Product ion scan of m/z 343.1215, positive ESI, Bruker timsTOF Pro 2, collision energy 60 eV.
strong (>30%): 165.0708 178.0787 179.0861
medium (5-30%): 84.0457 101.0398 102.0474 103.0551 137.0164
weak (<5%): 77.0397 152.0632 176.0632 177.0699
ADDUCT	[M+H]+
NEUTRAL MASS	342.1135
FORMULA	C19H19ClN2O2
PRECURSOR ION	C19H20ClN2O2+
FRAGMENTS	179.0861 C14H11+; 178.0787 C14H10+; 137.0164 C8H6Cl+; 103.0551 C8H7+; 102.0474 C8H6+; 101.0398 C8H5+; 84.0457 C4H6NO+
SMILES	O=C1CCC(C(=O)NC(Cc2ccccc2Cl)c2ccccc2)N1
NAME	(2R)-N-[2-(2-chlorophenyl)-1-phenylethyl]-5-oxopyrrolidine-2-carboxamide
